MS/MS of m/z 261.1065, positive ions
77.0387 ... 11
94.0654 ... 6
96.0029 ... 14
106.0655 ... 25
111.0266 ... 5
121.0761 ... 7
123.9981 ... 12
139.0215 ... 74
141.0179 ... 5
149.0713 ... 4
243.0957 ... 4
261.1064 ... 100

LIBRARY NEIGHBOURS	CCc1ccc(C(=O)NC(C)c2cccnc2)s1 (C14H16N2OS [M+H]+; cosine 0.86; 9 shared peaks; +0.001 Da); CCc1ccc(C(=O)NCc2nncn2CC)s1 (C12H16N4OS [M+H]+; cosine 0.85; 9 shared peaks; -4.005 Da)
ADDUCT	[M+H]+
FORMULA	C14H16N2OS
FRAGMENTS	139.0215 C7H7OS+, 106.0655 C7H8N+, 96.0029 C5H4S+
SMILES	CCc1ccc(C(=O)NCc2ccc(C)nc2)s1
INSTRUMENT	Bruker timsTOF Pro 2
COLLISION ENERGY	stepped 20/40/60 eV
CCS	166.0
